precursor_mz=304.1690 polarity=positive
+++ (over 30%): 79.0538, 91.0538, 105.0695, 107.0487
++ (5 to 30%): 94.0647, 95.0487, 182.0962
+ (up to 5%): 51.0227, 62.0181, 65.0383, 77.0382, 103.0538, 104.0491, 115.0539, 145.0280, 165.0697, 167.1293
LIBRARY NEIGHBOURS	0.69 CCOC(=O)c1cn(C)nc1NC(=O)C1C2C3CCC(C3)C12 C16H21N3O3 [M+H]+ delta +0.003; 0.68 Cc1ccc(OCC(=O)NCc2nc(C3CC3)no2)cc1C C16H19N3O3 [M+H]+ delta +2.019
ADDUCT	[M+H]+
FORMULA	C21H21NO
SMILES	OC(CC(Nc1ccccc1)c1ccccc1)c1ccccc1
NAME	3-Anilino-1,3-diphenyl-1-propanol
INSTRUMENT	Orbitrap ID-X
COLLISION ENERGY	60% (normalized)
